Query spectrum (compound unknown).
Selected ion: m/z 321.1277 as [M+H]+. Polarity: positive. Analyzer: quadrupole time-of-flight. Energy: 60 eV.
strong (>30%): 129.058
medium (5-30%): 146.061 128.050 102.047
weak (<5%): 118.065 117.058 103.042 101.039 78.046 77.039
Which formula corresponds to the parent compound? C16H20N2O3S
SMILES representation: c1cnc2ccc(S(=O)(=O)N(CC)CC3CCOC3)cc2c1
